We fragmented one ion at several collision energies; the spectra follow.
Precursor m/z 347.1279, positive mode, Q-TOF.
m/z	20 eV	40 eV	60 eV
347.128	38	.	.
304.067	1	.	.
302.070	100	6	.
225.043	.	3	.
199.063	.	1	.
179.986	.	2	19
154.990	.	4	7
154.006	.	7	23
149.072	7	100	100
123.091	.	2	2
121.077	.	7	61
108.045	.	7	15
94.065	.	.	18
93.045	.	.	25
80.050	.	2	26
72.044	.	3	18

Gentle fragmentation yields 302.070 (C15H13ClN3O2+) as the main ion, while stronger fragmentation makes 149.072 (C8H9N2O+) the main ion.
{"adduct": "[M+H]+", "fragments": "302.070 C15H13ClN3O2+, 179.986 C8H3ClNO2+, 154.006 C7H5ClNO+, 149.072 C8H9N2O+, 121.077 C7H9N2+, 93.045 C5H5N2+, 72.044 C3H6NO+", "formula": "C17H19ClN4O2", "smiles": "CCc1nc(C)ncc1C(=O)Nc1ccc(C(=O)N(C)C)c(Cl)c1"}
